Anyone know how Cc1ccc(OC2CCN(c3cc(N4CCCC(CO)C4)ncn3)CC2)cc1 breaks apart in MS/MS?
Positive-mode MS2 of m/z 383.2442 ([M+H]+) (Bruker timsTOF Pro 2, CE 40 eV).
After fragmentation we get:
high: 275.187 [C15H23N4O+] 383.245 [C22H31N4O2+]. mid: 191.130 [C10H15N4+] 193.122 203.130 [C11H15N4+] 207.134 208.134 221.141 [C11H17N4O+] 222.148 234.150 245.177 [C14H21N4+] 247.156 [C13H19N4O+] 261.172 [C14H21N4O+]. low: 148.076 217.145 [C12H17N4+] 220.145 [C12H18N3O+].
